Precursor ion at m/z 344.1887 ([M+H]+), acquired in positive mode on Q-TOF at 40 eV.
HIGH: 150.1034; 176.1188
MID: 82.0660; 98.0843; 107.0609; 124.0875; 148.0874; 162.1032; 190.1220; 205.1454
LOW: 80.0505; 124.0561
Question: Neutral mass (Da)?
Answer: 343.1808
Question: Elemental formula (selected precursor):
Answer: C18H23FN5O+
Question: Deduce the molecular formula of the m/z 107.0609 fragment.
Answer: C6H7N2+
Question: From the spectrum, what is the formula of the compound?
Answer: C18H22FN5O
Question: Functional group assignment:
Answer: amide, tertiary amine, aniline nitrogen, benzene ring, piperazine, aryl fluoride
Question: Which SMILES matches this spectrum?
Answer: Cc1cnc(C)c(N2CCN(CC(=O)Nc3ccccc3F)CC2)n1
